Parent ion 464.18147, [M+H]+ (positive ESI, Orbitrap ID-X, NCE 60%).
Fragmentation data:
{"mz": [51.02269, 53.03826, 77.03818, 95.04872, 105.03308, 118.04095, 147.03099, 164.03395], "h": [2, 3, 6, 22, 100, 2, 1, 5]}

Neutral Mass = 463.1743
Precursor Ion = C25H26N3O6+
Fragments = 164.03395 C8H6NO3+; 105.03308 C7H5O+; 77.03818 C6H5+
Diagnostic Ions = 105.03308 = benzoyl, 77.03818 = phenyl
Formula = C25H25N3O6
Smiles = CCOc1cc(NC(=O)c2ccc(C)c([N+](=O)[O-])c2)c(OCC)cc1NC(=O)c1ccccc1
